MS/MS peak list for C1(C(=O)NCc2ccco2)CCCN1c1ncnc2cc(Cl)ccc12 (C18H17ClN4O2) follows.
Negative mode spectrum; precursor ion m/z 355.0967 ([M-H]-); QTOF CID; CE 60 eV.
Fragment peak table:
94.0300;12 (C5H4NO-),
135.9945;23,
151.0057;13,
163.0069;8 (C8H4ClN2-),
166.0406;11 (C10H4N3-),
167.0479;15,
168.0569;17 (C10H6N3-),
177.0219;94 (C9H6ClN2-),
178.0180;40 (C8H5ClN3-),
179.0048;6,
189.0108;12,
196.0878;9 (C12H10N3-),
202.0183;14 (C10H5ClN3-),
203.9967;39,
204.0327;22 (C10H7ClN3-),
230.0128;100 (C11H5ClN3O-)
CCS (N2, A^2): 181.0
